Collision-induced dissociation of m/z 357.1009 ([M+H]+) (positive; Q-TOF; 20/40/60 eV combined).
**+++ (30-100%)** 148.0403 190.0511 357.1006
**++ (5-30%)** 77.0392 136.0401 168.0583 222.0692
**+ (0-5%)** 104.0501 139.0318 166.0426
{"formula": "C19H17ClN2O3", "smiles": "n1(CCC(=O)N2CCc3ccc(Cl)cc3C2)c(=O)oc2ccccc21"}
